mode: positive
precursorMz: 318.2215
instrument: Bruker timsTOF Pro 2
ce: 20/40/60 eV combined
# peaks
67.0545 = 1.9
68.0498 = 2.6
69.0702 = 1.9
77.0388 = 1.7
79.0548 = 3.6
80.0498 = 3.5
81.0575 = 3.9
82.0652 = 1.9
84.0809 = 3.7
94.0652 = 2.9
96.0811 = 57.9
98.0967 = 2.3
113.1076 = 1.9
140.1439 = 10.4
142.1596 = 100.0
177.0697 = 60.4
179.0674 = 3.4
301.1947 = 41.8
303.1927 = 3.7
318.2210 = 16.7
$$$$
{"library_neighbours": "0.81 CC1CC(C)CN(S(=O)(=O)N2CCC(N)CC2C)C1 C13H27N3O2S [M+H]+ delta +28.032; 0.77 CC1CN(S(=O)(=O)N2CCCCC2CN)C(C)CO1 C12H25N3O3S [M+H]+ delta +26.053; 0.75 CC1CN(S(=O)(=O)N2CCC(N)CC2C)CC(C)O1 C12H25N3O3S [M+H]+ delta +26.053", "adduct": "[M+H]+", "neutral_mass": "317.2137", "formula": "C15H31N3O2S", "fragments": "301.1947 C15H29N2O2S+; 142.1596 C9H20N+; 140.1439 C9H18N+; 96.0811 C6H10N+; 84.0809 C5H10N+; 81.0575 C5H7N+; 80.0498 C5H6N+; 79.0548 C6H7+", "diagnostic_ions": "84.0809 = tetrahydropyridinium (piperidine type)", "smiles": "CC(C)(C)C1CCN(S(=O)(=O)N2CCC(CN)CC2)CC1"}
